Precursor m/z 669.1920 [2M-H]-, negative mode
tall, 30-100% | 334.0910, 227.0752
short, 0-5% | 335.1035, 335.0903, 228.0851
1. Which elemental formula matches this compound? C17H18FNO3S
2. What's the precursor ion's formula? C34H35F2N2O6S2-
3. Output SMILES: C(c1cccc(NC(=O)c2cccc(F)c2)c1)S(=O)(=O)C(C)C
4. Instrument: Bruker timsTOF Pro 2
5. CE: stepped 20/40/60 eV
6. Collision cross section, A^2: 242.4
